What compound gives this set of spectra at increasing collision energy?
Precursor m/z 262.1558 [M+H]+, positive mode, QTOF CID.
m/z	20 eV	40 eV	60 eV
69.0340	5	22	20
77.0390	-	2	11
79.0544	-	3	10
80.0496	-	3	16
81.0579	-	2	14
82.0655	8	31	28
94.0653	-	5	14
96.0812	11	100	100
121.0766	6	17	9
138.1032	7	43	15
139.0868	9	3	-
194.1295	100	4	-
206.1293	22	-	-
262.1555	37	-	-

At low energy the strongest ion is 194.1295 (C10H16N3O+), but at high energy 96.0812 (C6H10N+) outgrows it.
1. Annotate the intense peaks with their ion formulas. 206.1293 C11H16N3O+; 194.1295 C10H16N3O+; 138.1032 C7H12N3+; 121.0766 C7H9N2+; 96.0812 C6H10N+; 94.0653 C6H8N+; 82.0655 C5H8N+; 81.0579 C5H7N+
2. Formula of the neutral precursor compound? C14H19N3O2
3. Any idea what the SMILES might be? CCc1nnc(C23CCC2CCN3C(=O)C2CC2)o1
